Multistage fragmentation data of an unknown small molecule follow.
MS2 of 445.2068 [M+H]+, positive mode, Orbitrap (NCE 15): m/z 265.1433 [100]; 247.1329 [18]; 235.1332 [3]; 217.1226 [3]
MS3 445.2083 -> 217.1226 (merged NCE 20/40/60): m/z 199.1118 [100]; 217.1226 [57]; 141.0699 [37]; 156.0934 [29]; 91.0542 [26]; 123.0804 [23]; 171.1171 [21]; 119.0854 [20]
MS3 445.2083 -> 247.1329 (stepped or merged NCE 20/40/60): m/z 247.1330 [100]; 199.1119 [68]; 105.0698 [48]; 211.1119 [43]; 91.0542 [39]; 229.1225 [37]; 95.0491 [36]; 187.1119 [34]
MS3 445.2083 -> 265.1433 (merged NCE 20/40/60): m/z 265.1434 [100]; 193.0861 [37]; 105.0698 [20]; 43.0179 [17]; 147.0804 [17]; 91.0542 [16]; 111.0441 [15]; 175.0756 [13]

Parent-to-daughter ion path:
C21H33O10+ -(C7H16O8)-> C14H17O2+
C21H33O10+ -(C6H14O7)-> C15H19O3+
C21H33O10+ -(C6H12O6)-> C15H21O4+
Elemental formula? C21H32O10. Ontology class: Sesquiterpenoids. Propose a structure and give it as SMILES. CC12CC(OC3OC(CO)C(O)C(O)C3O)CC(C)(CO1)C2(O)C=CC(C)=CC(=O)O.
